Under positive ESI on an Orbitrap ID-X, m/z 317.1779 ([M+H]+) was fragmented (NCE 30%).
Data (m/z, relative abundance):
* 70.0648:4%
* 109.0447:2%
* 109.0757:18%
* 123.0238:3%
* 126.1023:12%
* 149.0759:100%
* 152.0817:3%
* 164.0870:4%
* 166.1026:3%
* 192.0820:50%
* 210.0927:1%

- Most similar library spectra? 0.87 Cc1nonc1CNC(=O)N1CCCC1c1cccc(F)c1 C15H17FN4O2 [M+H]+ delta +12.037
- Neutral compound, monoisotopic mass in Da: 316.1699
- Formula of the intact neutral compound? C17H21FN4O
- What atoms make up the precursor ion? C17H22FN4O+
- Interpret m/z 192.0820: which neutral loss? C6H11N3
- Which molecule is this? 2-(4-fluorophenyl)-N-[2-(1-methyl-1H-pyrazol-4-yl)ethyl]pyrrolidine-1-carboxamide
- Annotation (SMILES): c1c(CCNC(=O)N2CCCC2c2ccc(F)cc2)cnn1C
